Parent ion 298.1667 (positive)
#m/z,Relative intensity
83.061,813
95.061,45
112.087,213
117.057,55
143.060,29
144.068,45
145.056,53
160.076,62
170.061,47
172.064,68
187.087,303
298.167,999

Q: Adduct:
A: [M+H]+
Q: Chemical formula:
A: C16H19N5O
Q: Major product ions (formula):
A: 187.087 C11H11N2O+; 112.087 C5H10N3+; 83.061 C4H7N2+
Q: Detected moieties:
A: methoxy, secondary amine, benzene ring, imidazole, pyrazole
Q: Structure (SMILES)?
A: COc1ccc(-c2n[nH]cc2CNCc2cncn2C)cc1
Q: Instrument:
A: Bruker timsTOF Pro 2
Q: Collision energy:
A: stepped 20/40/60 eV
Q: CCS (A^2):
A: 166.0
